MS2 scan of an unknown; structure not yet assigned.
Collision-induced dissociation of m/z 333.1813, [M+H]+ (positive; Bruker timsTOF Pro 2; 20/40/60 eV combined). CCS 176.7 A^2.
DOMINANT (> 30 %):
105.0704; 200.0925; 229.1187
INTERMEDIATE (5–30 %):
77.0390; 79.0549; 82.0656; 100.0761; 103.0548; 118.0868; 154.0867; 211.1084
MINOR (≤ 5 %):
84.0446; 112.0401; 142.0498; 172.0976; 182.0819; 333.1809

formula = C18H24N2O4
smiles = CC(c1ccccc1)N1CC(C(=O)N2CC(O)CC2CO)CC1=O
